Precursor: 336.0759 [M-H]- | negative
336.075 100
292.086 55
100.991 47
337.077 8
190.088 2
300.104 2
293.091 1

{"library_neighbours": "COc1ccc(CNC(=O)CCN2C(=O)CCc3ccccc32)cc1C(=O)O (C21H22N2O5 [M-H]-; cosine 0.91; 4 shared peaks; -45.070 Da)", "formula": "C15H16ClN3O4", "fragments": "292.086 C14H15ClN3O2-, 100.991 C3H2ClN2-", "groups": "carboxylic acid; amide; piperidine; furan; pyrazole; aryl chloride", "smiles": "O=C(O)C1CCCCN1C(=O)c1ccc(Cn2cc(Cl)cn2)o1", "instrument": "Bruker timsTOF Pro 2", "collision_energy": "20 eV", "ccs": "185.0"}
